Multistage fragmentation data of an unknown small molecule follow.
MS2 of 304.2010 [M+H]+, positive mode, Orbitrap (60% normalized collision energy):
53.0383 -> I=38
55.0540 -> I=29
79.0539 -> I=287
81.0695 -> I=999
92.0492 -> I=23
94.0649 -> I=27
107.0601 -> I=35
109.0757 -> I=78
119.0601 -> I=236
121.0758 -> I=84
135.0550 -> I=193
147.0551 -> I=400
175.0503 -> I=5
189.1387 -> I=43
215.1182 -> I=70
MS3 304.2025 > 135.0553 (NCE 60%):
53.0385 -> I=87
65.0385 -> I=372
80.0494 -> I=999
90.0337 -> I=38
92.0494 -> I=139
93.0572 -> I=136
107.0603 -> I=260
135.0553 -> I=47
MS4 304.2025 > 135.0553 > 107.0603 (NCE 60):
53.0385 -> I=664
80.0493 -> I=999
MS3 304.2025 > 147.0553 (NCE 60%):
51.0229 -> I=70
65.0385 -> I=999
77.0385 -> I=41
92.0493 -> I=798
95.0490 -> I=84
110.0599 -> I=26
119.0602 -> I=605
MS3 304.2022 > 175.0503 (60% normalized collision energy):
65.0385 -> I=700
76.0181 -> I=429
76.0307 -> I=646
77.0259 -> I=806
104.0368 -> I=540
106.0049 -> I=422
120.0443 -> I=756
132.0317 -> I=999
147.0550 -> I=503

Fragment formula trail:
C17H26N3O2+ -(C10H19NO)-> C7H7N2O+ -(CO)-> C6H7N2+
C17H26N3O2+ -(C9H19NO)-> C8H7N2O+
Formula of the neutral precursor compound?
C17H25N3O2
Identify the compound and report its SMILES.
CC(O)CCNC(=O)Nc1ccccc1N1CC2CCC1C2
